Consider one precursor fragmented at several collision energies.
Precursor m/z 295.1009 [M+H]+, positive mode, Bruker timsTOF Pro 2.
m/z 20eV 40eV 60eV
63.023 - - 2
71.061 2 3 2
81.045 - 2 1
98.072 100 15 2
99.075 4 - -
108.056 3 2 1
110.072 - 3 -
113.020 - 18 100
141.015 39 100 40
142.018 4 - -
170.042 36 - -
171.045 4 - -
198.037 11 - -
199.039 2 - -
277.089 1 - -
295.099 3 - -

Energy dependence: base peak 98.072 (C4H8N3+) at low CE -> 113.020 (C6H3F2+) at high CE.
fragments: 198.037 C9H6F2NO2+, 170.042 C8H6F2NO+, 141.015 C7H3F2O+, 113.020 C6H3F2+, 98.072 C4H8N3+
formula: C13H12F2N4O2
smiles: Cn1cc(NC(=O)CNC(=O)c2cc(F)cc(F)c2)cn1
